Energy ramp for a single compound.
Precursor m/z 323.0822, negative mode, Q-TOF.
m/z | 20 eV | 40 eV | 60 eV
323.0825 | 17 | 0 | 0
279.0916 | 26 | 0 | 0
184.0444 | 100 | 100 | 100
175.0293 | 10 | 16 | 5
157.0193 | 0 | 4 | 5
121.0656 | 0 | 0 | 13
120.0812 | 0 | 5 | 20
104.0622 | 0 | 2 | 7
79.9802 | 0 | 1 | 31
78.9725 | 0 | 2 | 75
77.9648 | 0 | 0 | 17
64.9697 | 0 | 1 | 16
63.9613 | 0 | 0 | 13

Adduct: [M-H]-
Assign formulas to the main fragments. 279.0916 C12H15N4O2S-, 184.0444 C8H10NO2S-, 175.0293 C4H7N4O2S-, 121.0656 C8H9O-, 79.9802 H2NO2S-, 78.9725 HNO2S-, 77.9648 NO2S-, 64.9697 HO2S-
Empirical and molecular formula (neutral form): C13H16N4O4S
What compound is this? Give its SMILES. Cc1ccc(S(=O)(=O)NCc2cnn(C)n2)c(C)c1C(=O)O
